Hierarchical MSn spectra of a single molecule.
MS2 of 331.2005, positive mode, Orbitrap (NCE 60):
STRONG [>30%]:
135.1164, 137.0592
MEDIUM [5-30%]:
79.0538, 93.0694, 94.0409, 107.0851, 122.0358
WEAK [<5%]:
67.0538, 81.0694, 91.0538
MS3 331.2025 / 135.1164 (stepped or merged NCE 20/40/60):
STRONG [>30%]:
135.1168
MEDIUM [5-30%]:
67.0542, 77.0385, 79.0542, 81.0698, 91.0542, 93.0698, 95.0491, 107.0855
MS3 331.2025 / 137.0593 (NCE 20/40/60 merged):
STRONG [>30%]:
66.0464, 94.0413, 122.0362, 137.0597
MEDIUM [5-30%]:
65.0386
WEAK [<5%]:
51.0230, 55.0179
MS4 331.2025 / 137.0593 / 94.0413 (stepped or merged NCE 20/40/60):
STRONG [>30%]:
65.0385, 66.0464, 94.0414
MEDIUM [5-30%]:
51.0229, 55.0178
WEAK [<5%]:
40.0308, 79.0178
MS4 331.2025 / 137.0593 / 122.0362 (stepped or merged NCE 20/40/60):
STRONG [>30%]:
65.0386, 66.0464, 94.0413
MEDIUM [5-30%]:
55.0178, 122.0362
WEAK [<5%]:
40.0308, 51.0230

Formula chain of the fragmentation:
C19H27N2O3+, minus C9H12N2O3 gives C10H15+
C19H27N2O3+, minus C11H18N2O gives C8H9O2+, minus C2H3O gives C6H6O+
C19H27N2O3+, minus C11H18N2O gives C8H9O2+, minus CH3 gives C7H6O2+
1. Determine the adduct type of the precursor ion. [M+H]+
2. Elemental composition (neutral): C19H26N2O3
3. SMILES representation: COc1ccc(CNC(=O)NC23CC4CC(CC(C4)C2)C3)cc1O
